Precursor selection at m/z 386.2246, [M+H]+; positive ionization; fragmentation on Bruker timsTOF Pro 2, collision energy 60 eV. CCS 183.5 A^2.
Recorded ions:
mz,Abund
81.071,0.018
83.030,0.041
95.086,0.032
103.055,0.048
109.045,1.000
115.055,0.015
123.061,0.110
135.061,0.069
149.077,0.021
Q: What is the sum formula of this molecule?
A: C22H28FN3O2
Q: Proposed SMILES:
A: O=C(N1CCOC(Cn2cccn2)C1)C1(Cc2cccc(F)c2)CCCCC1
Q: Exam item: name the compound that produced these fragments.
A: 4-{1-[(3-fluorophenyl)methyl]cyclohexanecarbonyl}-2-[(1H-pyrazol-1-yl)methyl]morpholine
